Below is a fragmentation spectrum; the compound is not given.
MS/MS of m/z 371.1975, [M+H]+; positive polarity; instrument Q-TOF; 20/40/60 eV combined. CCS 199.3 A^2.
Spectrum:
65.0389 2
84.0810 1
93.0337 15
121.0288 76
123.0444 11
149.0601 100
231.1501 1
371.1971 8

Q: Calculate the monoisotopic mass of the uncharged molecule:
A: 370.1893
Q: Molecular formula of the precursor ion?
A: C21H27N2O4+
Q: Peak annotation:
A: 149.0601 C9H9O2+; 123.0444 C7H7O2+; 121.0288 C7H5O2+; 93.0337 C6H5O+
Q: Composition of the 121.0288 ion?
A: C7H5O2+
Q: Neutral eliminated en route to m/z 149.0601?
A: C12H18N2O2
Q: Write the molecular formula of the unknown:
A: C21H26N2O4
Q: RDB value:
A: 10
Q: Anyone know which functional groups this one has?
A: amide; benzene ring; piperidine; furan
Q: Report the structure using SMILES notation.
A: C1(NC(=O)c2cc(C)oc2C)CCN(C(=O)c2ccc(OCC)cc2)CC1
Q: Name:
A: N-[1-(4-ethoxybenzoyl)piperidin-4-yl]-2,5-dimethylfuran-3-carboxamide
